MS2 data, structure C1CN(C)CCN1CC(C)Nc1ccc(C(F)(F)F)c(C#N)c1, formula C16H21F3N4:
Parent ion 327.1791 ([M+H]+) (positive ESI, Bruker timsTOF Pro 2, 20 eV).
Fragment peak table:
70.0656; 3.2% <C4H8N+> / 97.0763; 8.8% <C5H9N2+> / 98.0966; 5.8% <C6H12N+> / 101.1079; 4.3% <C5H13N2+> / 139.1238; 3.2% <C8H15N2+> / 141.1395; 85.3% <C8H17N2+> / 193.0769; 9.6% / 227.0799; 7.8% <C11H10F3N2+> / 267.1613; 10.5% <C16H19N4+> / 287.1674; 4.9% <C16H20FN4+> / 307.1739; 29.6% <C16H21F2N4+> / 327.1801; 100.0% <C16H22F3N4+>
Collision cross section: 173.5
